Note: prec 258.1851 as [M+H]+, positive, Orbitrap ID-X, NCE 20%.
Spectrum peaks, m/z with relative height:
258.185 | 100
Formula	C17H23NO
